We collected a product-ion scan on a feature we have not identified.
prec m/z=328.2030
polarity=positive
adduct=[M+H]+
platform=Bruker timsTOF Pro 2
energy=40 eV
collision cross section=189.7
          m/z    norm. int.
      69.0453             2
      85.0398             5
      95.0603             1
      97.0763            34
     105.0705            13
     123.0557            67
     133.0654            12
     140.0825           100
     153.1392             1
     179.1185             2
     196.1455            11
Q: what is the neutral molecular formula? C19H25N3O2. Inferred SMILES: CCc1c(C(=O)NC2COc3ccc(C)cc32)cnn1CC(C)C.
